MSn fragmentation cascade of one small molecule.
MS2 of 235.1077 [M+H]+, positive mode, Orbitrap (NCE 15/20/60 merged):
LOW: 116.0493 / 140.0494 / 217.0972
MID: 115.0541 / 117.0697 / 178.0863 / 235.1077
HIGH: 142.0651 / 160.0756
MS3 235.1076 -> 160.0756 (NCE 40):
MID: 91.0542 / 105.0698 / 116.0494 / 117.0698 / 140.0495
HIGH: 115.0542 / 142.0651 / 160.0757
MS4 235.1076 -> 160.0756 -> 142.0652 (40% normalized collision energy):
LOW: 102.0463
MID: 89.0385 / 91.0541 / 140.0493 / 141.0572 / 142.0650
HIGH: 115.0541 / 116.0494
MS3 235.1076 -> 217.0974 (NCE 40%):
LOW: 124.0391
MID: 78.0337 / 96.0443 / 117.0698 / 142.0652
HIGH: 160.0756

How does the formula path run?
C12H15N2O3+ -(C2H5NO2)-> C10H10NO+ -(H2O)-> C10H8N+
C12H15N2O3+ -(H2O)-> C12H13N2O2+
1. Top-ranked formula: C12H14N2O3
2. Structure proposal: O=C(O)CNC(=O)N1CCc2ccccc2C1
